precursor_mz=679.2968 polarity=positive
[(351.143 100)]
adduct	[2M+Na]+
formula	C17H20N4O3
fragments	351.143 C17H20N4NaO3+
instrument	Bruker timsTOF Pro 2
collision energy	40 eV
ccs	251.1
